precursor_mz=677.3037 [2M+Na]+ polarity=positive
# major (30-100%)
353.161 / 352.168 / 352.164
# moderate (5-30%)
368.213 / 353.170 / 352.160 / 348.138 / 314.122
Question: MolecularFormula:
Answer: C18H21N3O3
Question: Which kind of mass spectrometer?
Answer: Bruker timsTOF Pro 2
Question: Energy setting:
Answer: 40 eV
